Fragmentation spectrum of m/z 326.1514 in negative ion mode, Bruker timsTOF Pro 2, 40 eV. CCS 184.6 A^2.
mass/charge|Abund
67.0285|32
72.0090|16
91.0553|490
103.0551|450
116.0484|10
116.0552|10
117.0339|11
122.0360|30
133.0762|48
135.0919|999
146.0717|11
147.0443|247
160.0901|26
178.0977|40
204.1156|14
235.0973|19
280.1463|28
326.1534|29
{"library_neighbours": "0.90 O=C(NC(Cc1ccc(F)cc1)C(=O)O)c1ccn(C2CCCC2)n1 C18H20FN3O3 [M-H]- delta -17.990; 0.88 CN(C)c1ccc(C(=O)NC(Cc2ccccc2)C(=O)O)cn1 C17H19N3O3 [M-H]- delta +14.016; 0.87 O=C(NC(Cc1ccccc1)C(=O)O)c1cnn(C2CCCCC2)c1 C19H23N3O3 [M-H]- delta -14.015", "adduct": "[M-H]-", "neutral_mass": "327.1583", "formula": "C18H21N3O3", "groups": "carboxylic acid; amide; benzene ring; pyrazole", "smiles": "O=C(NC(Cc1ccccc1)C(=O)O)c1ccn(C2CCCC2)n1"}
